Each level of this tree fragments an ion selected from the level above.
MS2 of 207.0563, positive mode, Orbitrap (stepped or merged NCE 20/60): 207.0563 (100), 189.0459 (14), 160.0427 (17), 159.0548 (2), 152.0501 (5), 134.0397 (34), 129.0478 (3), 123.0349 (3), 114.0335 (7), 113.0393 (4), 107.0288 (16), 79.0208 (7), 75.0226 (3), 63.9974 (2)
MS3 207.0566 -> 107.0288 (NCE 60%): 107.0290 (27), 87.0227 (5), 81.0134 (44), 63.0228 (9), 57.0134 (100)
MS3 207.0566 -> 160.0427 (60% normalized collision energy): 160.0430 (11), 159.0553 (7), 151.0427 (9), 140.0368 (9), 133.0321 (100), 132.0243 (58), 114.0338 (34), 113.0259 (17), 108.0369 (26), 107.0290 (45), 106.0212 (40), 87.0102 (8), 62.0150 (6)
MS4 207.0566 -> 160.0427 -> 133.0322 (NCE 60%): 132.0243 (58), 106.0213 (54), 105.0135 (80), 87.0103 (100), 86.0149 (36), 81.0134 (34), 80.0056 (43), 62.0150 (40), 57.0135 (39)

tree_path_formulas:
C10H8FN2O2+ -(CH3O2)-> C9H5FN2+ -(CHN)-> C8H4FN+
Ion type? [M+H]+. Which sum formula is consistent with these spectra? C10H7FN2O2. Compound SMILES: O=C(O)c1ccn(-c2cccc(F)c2)n1.
